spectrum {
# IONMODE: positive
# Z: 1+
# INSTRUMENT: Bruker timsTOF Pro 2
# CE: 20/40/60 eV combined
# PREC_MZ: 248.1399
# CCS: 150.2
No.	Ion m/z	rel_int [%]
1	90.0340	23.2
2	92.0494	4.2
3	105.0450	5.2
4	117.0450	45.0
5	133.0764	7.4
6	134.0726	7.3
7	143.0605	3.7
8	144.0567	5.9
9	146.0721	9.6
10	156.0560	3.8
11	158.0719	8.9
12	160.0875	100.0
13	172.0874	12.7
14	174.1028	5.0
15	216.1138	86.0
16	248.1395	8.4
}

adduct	[M+H]+
formula	C13H17N3O2
smiles	COCC1CN(c2nc(C#N)ccc2C)CCO1
name	6-[2-(methoxymethyl)morpholin-4-yl]-5-methylpyridine-2-carbonitrile
